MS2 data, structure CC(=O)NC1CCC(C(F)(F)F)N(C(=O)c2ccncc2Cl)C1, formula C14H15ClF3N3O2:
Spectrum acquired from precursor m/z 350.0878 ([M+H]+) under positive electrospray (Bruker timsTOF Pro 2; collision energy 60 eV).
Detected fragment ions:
76.019  10% | 84.985  42% | 111.996  100% | 114.011  2% | 115.036  3% | 139.990  47% "C6H3ClNO+" | 152.069  3% "C6H9F3N+"
Collision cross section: 173.2
